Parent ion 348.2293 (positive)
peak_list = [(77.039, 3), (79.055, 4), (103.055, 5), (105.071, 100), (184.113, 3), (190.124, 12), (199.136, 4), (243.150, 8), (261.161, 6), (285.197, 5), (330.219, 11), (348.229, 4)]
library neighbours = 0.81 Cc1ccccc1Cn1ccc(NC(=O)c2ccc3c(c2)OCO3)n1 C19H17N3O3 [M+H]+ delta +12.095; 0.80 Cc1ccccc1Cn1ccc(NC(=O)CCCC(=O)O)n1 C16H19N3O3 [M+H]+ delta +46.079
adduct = [M+H]+
neutral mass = 347.2209
candidate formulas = C17H34NO4P (-1.5 ppm), C19H29N3O3 (+3.3 ppm), C16H30F5NO (-7.9 ppm), C16H31ClFN5 (-9.2 ppm); 19 CHNOPSFCl formulas within 10 ppm
formula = C19H29N3O3
fragments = 330.219 C19H28N3O2+, 190.124 C12H16NO+, 105.071 C8H9+
groups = amide, alcohol, tertiary amine, benzene ring, piperidine, morpholine
smiles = NC(=O)CC1(O)CCCN(Cc2cccc(CN3CCOCC3)c2)C1
instrument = Bruker timsTOF Pro 2
collision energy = 40 eV
